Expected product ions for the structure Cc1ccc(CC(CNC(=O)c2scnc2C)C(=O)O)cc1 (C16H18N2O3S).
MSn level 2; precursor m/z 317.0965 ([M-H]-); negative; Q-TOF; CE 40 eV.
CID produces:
MZ	Height %
98.0064	100
141.0125	55
163.0760	46
